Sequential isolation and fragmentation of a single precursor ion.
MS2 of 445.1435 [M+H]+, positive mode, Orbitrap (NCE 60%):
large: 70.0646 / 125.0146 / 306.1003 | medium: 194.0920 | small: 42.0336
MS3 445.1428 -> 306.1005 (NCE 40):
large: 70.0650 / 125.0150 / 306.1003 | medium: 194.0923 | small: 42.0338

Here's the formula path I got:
C22H23ClFN4O3+ -(C7H6FNO)-> C15H17ClN3O2+
What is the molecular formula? C22H22ClFN4O3. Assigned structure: O=C(CN1CCC2(CC1)NC(=O)N(Cc1ccc(Cl)cc1)C2=O)Nc1ccccc1F.
